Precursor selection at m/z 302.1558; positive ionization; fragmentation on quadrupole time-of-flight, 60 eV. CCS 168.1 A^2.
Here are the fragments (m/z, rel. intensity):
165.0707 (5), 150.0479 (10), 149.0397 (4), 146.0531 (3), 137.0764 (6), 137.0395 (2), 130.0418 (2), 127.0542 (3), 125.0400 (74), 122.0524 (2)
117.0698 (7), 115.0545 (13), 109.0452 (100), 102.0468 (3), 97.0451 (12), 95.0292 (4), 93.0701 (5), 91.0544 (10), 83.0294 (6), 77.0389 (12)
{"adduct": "[M+H]+", "formula": "C18H20FNO2", "smiles": "OCc1ccccc1CNC1CCCOc2cc(F)ccc21"}
